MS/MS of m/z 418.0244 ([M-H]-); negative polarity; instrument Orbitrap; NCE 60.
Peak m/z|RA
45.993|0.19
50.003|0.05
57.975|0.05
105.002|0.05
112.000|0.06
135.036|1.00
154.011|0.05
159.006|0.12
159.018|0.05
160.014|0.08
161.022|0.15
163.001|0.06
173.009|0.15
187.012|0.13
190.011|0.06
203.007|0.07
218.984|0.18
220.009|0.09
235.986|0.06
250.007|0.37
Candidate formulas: C13H10N9O4PS (+0.6 ppm), C14H9F4N5O4S (+1.3 ppm), C13H20Cl2NO8P (+3.1 ppm), C12H15ClN7O4PS (-3.7 ppm), C16H10ClF4N3O4 (+5.0 ppm); 138 CHNOPSFCl formulas within 5 ppm. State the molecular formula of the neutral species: C14H9F4N5O4S. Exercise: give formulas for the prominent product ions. 159.018 C6H2F3N2-, 57.975 CNS-, 45.993 NO2-. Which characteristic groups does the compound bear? aniline nitrogen; nitro; benzene ring; trifluoromethyl; aryl fluoride. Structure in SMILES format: O=[N+]([O-])c1cc(C(F)(F)F)cc([N+](=O)[O-])c1NNC(=S)Nc1ccc(F)cc1.
